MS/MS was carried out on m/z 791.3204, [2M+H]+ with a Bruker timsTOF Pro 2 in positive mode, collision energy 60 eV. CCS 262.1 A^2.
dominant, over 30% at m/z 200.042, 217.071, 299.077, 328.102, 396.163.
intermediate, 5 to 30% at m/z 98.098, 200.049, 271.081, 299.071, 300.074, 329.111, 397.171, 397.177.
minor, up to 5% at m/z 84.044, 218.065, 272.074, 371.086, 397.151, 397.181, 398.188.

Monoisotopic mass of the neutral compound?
395.1569
Which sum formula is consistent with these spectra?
C18H20F3N5O2
Can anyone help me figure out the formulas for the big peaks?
98.098 C6H12N+
Inferred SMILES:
n1nc2ccc(C(F)(F)F)cn2c1CNC(=O)C1CC(=O)N(C2CCCC2)C1
